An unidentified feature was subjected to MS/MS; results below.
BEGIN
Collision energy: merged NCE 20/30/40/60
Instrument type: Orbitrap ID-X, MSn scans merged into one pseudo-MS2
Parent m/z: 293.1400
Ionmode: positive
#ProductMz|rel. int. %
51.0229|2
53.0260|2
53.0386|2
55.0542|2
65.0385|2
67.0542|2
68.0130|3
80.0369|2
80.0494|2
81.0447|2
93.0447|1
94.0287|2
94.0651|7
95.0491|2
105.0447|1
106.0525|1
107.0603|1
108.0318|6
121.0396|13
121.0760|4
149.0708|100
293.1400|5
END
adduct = [M+H]+
neutral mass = 292.1324
precursor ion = C17H17N4O+
fragments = 149.0708 C8H9N2O+; 121.0760 C7H9N2+; 121.0396 C6H5N2O+; 108.0318 C5H4N2O+
formula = C17H16N4O
rdbe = 12
groups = amide, benzene ring, pyridine, pyrazole
smiles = O=C(Nc1cccc2cccnc12)c1cnn2c1CCCC2
